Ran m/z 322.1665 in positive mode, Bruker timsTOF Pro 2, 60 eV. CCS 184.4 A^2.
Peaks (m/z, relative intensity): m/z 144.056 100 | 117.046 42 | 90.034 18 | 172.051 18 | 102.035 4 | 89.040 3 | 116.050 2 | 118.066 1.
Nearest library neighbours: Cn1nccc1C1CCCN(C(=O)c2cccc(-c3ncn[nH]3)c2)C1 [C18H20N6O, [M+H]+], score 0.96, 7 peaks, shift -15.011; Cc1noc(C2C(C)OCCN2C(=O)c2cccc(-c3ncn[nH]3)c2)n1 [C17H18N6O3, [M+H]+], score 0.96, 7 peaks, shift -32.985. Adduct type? [M+H]+. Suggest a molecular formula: C18H19N5O. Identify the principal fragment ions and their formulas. 172.051 C9H6N3O+, 144.056 C8H6N3+, 102.035 C7H4N+, 90.034 C6H4N+. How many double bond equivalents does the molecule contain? 12. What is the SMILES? CC(CNC(=O)c1cccc(-c2ncn[nH]2)c1)Nc1ccccc1. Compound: N-[2-(phenylamino)propyl]-3-(1H-1,2,4-triazol-5-yl)benzamide.
